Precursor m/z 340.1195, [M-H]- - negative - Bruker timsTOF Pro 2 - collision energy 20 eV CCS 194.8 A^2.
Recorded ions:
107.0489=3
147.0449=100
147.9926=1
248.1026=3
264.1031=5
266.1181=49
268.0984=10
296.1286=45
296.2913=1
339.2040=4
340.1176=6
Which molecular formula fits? C19H19NO5. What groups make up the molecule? carboxylic acid, tertiary amine, benzene ring, morpholine, furan. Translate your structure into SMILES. c1(CN2CCOCC2c2ccc(C)o2)c(C(=O)O)oc2ccccc12. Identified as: 3-{[3-(5-methylfuran-2-yl)morpholin-4-yl]methyl}-1-benzofuran-2-carboxylic acid.
